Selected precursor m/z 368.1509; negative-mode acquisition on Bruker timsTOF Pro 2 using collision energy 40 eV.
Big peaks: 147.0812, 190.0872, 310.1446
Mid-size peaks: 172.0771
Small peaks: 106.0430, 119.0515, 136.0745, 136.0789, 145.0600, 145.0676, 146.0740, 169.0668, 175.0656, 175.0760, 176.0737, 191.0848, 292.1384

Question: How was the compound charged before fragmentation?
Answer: [M-H]-
Question: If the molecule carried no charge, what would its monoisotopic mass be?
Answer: 369.1576
Question: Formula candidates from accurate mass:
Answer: C12H25FN5O5P (+1.2 ppm), C21H23NO5 (+1.5 ppm), C16H32ClNO2S2 (+5.1 ppm); 66 CHNOPSFCl formulas within 10 ppm
Question: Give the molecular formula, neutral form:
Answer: C21H23NO5
Question: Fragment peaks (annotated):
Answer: 310.1446 C19H20NO3-; 190.0872 C11H12NO2-; 147.0812 C10H11O-
Question: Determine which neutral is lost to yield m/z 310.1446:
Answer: C2H2O2
Question: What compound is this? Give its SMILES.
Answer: Cc1cc2c(cc1C)OC(C(=O)NCCc1ccc(OCC(=O)O)cc1)C2
